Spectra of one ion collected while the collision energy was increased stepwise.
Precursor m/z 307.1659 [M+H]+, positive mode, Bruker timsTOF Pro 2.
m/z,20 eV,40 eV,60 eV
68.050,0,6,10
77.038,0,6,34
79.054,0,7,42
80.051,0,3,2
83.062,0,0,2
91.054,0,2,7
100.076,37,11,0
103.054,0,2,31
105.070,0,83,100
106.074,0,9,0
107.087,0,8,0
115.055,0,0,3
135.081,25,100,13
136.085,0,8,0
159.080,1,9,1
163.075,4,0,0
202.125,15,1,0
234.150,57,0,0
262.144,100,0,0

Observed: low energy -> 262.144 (C15H20NO3+) base peak; high energy -> 105.070 (C8H9+) base peak.
Q: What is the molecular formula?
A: C16H22N2O4
Q: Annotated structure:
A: COC1CC(C(N)=O)N(C(=O)COc2cc(C)ccc2C)C1
Q: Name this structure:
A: (2S,4S)-1-[2-(2,5-dimethylphenoxy)acetyl]-4-methoxypyrrolidine-2-carboxamide
